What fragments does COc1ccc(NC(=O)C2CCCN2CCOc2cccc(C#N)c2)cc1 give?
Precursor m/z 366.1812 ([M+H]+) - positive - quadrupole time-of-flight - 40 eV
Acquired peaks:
strong (>30%): 215.118
medium (5-30%): 96.081 97.089
weak (<5%): 82.066 146.060
Ion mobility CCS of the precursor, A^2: 191.3
